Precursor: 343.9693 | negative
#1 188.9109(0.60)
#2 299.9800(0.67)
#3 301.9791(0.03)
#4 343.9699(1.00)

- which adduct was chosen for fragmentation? [M-H]-
- Formula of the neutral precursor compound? C13H13BrClNO3
- Write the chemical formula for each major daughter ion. 299.9800 C12H12BrClNO-; 188.9109 C6H3BrCl-
- Groups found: carboxylic acid; amide; benzene ring; piperidine; aryl chloride; aryl bromide
- What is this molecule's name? 1-(4-bromo-2-chlorobenzoyl)piperidine-3-carboxylic acid
- Can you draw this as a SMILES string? O=C(O)C1CCCN(C(=O)c2ccc(Br)cc2Cl)C1
- Instrument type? Bruker timsTOF Pro 2
- CE: 20/40/60 eV combined
- CCS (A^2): 168.4
